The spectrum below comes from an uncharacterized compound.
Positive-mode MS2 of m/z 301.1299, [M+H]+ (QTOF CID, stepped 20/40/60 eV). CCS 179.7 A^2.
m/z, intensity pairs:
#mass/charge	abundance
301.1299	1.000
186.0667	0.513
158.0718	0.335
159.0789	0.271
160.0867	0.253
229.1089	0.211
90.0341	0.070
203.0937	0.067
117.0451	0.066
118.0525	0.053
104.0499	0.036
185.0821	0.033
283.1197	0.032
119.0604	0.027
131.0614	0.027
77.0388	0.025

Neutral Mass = 300.1222
Precursor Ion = C15H17N4O3+
Fragments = 186.0667 C10H8N3O+; 160.0867 C9H10N3+; 158.0718 C9H8N3+
Diagnostic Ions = 77.0388 = phenyl
Formula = C15H16N4O3
Rdbe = 10
Groups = carboxylic acid; amide; benzene ring
Smiles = Cc1nnc(-c2ccc(C(=O)NC3CC(C(=O)O)C3)cc2)[nH]1
